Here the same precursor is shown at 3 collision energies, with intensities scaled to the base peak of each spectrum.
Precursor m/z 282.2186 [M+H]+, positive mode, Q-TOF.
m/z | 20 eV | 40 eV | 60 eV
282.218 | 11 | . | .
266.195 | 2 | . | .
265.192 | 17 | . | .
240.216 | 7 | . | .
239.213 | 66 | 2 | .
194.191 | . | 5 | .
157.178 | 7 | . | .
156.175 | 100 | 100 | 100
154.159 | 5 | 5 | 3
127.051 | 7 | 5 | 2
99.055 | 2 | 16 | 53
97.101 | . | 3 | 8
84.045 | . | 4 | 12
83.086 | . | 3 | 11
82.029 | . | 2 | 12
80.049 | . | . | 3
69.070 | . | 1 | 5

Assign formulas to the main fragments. 265.192 C15H25N2O2+, 239.213 C14H27N2O+, 156.175 C10H22N+, 99.055 C4H7N2O+, 84.045 C4H6NO+, 83.086 C6H11+, 82.029 C4H4NO+
Molecular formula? C15H27N3O2
Putative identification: [1-(4,4-diethylazepane-1-carbonyl)cyclopropyl]urea
Resolved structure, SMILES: CCC1(CC)CCCN(C(=O)C2(NC(N)=O)CC2)CC1
